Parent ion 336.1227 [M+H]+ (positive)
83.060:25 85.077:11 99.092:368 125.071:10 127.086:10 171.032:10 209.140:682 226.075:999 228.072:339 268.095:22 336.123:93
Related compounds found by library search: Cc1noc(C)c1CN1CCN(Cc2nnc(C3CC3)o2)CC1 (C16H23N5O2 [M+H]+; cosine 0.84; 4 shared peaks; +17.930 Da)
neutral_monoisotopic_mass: 335.1149
Formulas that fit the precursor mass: C8H17F4N7OS (+0.8 ppm), C10H21ClF3N5S (-1.2 ppm), C15H18ClN5O2 (+1.6 ppm), C11H23ClFNO7 (+2.1 ppm), C9H23Cl2N5O4 (+8.1 ppm); 68 CHNOPSFCl formulas within 10 ppm
What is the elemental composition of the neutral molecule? C15H18ClN5O2
Exercise: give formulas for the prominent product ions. 226.075 C10H13ClN3O+; 209.140 C10H17N4O+; 99.092 C5H11N2+
Unsaturation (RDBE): 9
Candidate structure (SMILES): O=C(c1cc(Cl)c[nH]1)N1CCN(Cc2noc(C3CC3)n2)CC1
Can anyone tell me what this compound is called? 1-(4-chloro-1H-pyrrole-2-carbonyl)-4-[(5-cyclopropyl-1,2,4-oxadiazol-3-yl)methyl]piperazine
Instrument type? Bruker timsTOF Pro 2
CE: 20 eV
CCS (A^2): 186.7
